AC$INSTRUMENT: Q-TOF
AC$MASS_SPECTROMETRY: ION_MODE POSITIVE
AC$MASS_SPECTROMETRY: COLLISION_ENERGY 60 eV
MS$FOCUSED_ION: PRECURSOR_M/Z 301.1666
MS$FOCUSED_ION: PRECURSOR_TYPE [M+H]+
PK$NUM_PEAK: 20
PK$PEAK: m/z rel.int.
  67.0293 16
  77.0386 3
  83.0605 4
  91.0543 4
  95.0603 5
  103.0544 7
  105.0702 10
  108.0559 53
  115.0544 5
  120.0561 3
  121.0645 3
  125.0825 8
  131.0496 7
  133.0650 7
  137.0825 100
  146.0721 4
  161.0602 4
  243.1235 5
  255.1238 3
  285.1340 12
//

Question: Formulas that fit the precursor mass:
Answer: C16H20N4O2 (+2.3 ppm), C16H28OS2 (+3.9 ppm), C13H24ClF3N2 (+4.4 ppm), C15H24O6 (+6.8 ppm), C13H26F2O3S (+7.5 ppm); 25 CHNOPSFCl formulas within 10 ppm
Question: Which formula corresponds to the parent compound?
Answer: C16H20N4O2
Question: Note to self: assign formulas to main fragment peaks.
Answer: 285.1340 C15H17N4O2+; 137.0825 C6H9N4+; 125.0825 C5H9N4+; 108.0559 C5H6N3+; 105.0702 C8H9+
Question: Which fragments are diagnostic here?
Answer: 91.0543 = benzyl/tropylium
Question: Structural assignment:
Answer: COc1cc2c(cc1OC)CN(c1cc(C)nc(N)n1)CC2
Question: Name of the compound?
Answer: 4-(6,7-dimethoxy-1,2,3,4-tetrahydroisoquinolin-2-yl)-6-methylpyrimidin-2-amine
